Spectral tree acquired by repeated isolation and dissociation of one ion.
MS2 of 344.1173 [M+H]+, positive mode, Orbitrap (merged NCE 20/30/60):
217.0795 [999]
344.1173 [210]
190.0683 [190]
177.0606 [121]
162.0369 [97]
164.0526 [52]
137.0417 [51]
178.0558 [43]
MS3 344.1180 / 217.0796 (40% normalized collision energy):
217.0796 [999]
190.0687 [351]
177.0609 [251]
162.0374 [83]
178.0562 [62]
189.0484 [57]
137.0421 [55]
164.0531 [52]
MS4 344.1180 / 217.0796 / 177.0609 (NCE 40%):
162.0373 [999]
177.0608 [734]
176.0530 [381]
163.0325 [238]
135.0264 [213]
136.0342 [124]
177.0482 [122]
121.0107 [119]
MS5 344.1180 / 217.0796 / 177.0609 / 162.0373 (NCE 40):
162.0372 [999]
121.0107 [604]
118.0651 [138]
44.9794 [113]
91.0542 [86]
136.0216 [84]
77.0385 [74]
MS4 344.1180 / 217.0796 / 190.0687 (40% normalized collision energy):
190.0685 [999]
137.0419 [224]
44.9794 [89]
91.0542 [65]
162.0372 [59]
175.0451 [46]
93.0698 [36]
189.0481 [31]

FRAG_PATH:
C16H18N5O2S+, minus C4H5N3O2 gives C12H13N2S+, minus C2H2N gives C10H11NS+, minus CH3 gives C9H8NS+
C16H18N5O2S+, minus C4H5N3O2 gives C12H13N2S+, minus CHN gives C11H12NS+
FORMULA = C16H17N5O2S
SMILES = Cc1ccc(C)c2sc(N3CC(OC(=O)c4cn(C)nn4)C3)nc12
